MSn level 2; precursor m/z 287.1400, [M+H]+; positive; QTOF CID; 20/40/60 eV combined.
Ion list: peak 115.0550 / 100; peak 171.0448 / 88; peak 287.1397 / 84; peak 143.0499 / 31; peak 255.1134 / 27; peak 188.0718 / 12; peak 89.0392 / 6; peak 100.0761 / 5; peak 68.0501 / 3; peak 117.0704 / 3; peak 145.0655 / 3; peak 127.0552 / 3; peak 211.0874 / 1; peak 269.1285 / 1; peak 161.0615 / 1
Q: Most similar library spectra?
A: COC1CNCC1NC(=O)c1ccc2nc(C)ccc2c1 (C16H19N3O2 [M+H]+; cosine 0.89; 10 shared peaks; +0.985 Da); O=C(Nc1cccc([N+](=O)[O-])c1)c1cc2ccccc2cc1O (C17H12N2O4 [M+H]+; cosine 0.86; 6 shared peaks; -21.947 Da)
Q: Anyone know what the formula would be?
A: C16H18N2O3
Q: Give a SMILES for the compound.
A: COC1CNCC1NC(=O)c1cccc(-c2ccoc2)c1
